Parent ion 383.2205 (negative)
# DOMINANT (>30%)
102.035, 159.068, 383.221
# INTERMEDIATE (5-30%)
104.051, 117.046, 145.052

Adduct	[M-H]-
Neutral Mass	384.2274
Formula	C20H28N6O2
Precursor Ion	C20H27N6O2-
Fragments	159.068 C8H7N4-; 145.052 C7H5N4-
Groups	amide; tertiary amine; benzene ring; morpholine
Smiles	CC(NC(=O)Cn1nnc(-c2ccccc2)n1)C1(N2CCOCC2)CCCC1
Instrument	Bruker timsTOF Pro 2
Collision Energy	stepped 20/40/60 eV
Ccs	195.4
